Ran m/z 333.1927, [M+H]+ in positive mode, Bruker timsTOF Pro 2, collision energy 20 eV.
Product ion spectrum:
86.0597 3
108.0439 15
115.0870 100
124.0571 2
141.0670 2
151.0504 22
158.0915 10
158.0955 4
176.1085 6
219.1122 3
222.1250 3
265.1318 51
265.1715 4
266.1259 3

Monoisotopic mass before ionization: 332.1848
Molecular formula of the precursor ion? C17H25N4O3+
What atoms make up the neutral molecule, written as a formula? C17H24N4O3
What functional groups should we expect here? amide, urea, pyridine, pyrrolidine
Which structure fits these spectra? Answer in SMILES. C1(Oc2ncccc2CNC(=O)N2CCC(C(N)=O)C2)CCCC1
